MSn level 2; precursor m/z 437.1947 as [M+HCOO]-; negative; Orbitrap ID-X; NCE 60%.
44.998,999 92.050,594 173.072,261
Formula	C21H24N6O2
Precursor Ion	C22H25N6O4-
Fragments	173.072 C10H9N2O-; 92.050 C6H6N-
Groups	amide, benzene ring, piperidine, imidazole
Smiles	Cc1ccc(N2CCCC(NC(=O)c3ccc(-n4c(C)c[nH]c4=O)cc3)C2)nn1
Name	4-(5-methyl-2-oxo-2,3-dihydro-1H-imidazol-1-yl)-N-[1-(6-methylpyridazin-3-yl)piperidin-3-yl]benzamide
